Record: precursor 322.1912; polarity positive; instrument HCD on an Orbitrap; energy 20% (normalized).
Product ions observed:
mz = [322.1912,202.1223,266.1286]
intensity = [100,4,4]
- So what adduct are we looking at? [M+H]+
- Exact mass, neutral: 321.1841
- So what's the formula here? C20H23N3O
- Give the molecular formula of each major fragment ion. 266.1286 C16H16N3O+
- Elucidated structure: CC(C)(C)NC(=O)CCc1ccc2nc(-c3ccccc3)[nH]c2c1
